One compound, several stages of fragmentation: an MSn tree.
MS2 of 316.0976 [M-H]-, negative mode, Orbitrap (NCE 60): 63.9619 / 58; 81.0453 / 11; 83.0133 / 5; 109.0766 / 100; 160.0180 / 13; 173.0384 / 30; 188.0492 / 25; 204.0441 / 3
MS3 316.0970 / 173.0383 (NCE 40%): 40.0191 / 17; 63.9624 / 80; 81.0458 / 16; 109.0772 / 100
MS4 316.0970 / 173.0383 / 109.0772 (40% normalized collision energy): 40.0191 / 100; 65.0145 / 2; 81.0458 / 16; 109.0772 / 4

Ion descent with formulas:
C12H18N3O5S-, minus C6H9NO3 gives C6H9N2O2S-, minus O2S gives C6H9N2-
formula: C12H19N3O5S
smiles: CCn1cc(S(=O)(=O)N2CCOC(CC(=O)O)C2)nc1C
